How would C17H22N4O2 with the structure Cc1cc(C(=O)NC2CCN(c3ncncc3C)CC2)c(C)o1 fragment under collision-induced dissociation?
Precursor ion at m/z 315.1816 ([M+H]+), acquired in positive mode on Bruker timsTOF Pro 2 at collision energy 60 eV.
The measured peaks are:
1) 68.050|0.02
2) 78.034|0.03
3) 81.034|0.17
4) 93.045|0.06
5) 95.050|0.05
6) 95.061|0.11
7) 105.045|0.02
8) 110.071|0.03
9) 120.056|0.02
10) 122.071|0.51
11) 123.044|1.00
